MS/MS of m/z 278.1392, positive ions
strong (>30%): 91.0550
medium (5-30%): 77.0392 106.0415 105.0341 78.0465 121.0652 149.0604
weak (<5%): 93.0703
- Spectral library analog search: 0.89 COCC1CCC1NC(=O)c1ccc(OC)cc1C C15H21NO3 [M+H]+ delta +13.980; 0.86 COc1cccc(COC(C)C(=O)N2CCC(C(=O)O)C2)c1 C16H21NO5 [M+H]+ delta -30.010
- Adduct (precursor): [M+H]+
- Predicted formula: C15H19NO4
- Major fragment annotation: 106.0415 C7H6O+; 91.0550 C7H7+; 77.0392 C6H5+
- Which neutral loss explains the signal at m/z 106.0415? C8H14NO3
- SMILES: COc1cc(C(=O)N2CCC(C)(C(=O)O)C2)ccc1C
- Instrument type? Bruker timsTOF Pro 2
- Which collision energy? 60 eV
- Collision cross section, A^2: 164.2
